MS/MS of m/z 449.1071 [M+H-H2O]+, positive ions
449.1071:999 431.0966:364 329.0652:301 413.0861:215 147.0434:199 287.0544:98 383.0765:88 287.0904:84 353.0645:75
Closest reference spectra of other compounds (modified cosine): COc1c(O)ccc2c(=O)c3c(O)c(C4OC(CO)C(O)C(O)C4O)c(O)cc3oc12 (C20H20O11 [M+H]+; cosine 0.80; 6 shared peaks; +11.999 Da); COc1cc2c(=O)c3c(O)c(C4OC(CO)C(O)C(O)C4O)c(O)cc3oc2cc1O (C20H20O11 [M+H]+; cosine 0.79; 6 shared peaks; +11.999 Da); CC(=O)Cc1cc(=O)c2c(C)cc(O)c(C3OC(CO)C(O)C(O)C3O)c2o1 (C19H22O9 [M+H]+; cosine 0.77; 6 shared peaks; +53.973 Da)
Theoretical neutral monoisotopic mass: 466.1111
Formula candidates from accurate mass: C22H23FO8S (+1.3 ppm), C15H26ClF6O5P (-1.4 ppm), C21H22O12 (-1.6 ppm), C15H18ClF3N8O4 (+2.6 ppm), C14H28ClN2O11P (-3.3 ppm); 200 CHNOPSFCl formulas within 5 ppm
So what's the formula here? C21H22O12
Which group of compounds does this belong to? Tannins / Hydrolyzable tannins
Detected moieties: carboxylic acid; ester; phenol; alcohol; methoxy; glycoside; benzene ring
Can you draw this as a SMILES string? c1c(C(=O)O)ccc(OC2OC(COC(=O)c3ccc(O)c(O)c3)C(O)C(O)C2O)c1OC
Which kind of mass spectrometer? Orbitrap ID-X
CE: NCE 20%
